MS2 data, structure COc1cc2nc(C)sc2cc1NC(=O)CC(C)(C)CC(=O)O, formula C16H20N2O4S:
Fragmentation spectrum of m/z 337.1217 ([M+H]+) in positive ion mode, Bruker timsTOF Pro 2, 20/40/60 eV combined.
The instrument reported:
TALL [above 30% of base peak]: m/z 180.036 [C8H8N2OS+] / 246.113 / 337.122 [C16H21N2O4S+]
MEDIUM [5-30%]: m/z 121.029 [C7H5O2+] / 149.025 / 193.044 [C9H9N2OS+] / 195.059 [C9H11N2OS+] / 207.023 [C9H7N2O2S+]
SHORT [below 5%]: m/z 235.054 [C11H11N2O2S+] / 319.110 [C16H19N2O3S+]
